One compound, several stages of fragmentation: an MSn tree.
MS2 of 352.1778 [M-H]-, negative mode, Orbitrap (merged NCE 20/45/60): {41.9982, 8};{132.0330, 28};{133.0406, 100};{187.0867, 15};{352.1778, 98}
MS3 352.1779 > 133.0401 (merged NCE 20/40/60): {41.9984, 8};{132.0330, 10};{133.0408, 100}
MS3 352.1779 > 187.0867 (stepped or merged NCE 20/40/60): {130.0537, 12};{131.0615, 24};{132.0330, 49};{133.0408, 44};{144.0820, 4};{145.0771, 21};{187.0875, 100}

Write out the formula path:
C19H22N5O2- -(C12H17N3O)-> C7H5N2O-
C19H22N5O2- -(C8H11N3O)-> C11H11N2O-
1. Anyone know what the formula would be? C19H23N5O2
2. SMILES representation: CCn1nc(C)cc1C(=O)N1CCC(n2c(=O)[nH]c3ccccc32)CC1
3. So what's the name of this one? 1-[1-(1-ethyl-3-methyl-1H-pyrazole-5-carbonyl)piperidin-4-yl]-2,3-dihydro-1H-1,3-benzodiazol-2-one
